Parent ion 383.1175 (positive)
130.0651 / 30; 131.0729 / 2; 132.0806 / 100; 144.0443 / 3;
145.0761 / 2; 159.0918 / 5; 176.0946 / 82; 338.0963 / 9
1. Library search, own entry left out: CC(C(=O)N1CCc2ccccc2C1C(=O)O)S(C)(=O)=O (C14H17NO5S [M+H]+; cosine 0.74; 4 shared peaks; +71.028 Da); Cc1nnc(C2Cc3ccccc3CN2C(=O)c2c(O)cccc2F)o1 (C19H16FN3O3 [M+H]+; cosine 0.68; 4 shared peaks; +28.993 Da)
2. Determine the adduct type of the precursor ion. [M+H]+
3. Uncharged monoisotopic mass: 382.1100
4. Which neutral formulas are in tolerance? C19H18N4O3S (+0.7 ppm), C15H21ClF2N2O5 (-1.3 ppm), C10H24ClFN4O6S (+3.4 ppm), C11H22F3N2O7P (-3.8 ppm); 75 CHNOPSFCl formulas within 5 ppm
5. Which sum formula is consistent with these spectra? C19H18N4O3S
6. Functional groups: amide; aniline nitrogen; sulfonamide; benzene ring; pyrazole
7. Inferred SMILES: NC(=O)C1CCN(S(=O)(=O)c2cnn(-c3ccccc3)c2)c2ccccc21
8. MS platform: Orbitrap ID-X
9. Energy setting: NCE 15/20/60 merged
